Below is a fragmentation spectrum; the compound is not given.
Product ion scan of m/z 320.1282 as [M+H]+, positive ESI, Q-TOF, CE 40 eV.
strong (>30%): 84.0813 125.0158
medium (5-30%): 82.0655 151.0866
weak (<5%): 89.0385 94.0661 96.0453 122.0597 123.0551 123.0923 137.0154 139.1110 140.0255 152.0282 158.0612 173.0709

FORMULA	C15H18ClN5O
SMILES	O=C(NCc1ccccc1Cl)c1cn(C2CCNCC2)nn1
